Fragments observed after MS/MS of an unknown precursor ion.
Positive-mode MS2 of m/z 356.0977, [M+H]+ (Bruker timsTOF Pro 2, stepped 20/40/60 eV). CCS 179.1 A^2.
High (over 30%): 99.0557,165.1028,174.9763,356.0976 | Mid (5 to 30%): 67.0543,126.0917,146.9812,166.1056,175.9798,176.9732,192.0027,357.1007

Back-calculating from [M+H]+, 356.0977 - 1.0073 yields a neutral mass of 355.0904 Da.
Taking C16H16ClF2N3O2 from the 103 candidates at 10 ppm (+1.4 ppm error, RDBE 9).
Main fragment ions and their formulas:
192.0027 C7H5ClF2NO+, loss of C9H12N2O
174.9763 C7H2ClF2O+, loss of C9H15N3O
146.9812 C6H2ClF2+, loss of C10H15N3O2
126.0917 C7H12NO+, loss of C9H5ClF2N2O
99.0557 C4H7N2O+, loss of C12H10ClF2NO
67.0543 C5H7+, loss of C11H10ClF2N3O2
Possible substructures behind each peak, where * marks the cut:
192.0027 *NC(=O)c1cc(F)c(Cl)cc1F
174.9763 *C(=O)c1cc(F)c(Cl)cc1F
146.9812 *c1cc(F)c(Cl)cc1F
126.0917 *CC1CCC(NC(*)=O)C1
Solution: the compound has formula C16H16ClF2N3O2 and SMILES Cc1nnc(CC2CCC(NC(=O)c3cc(F)c(Cl)cc3F)C2)o1.
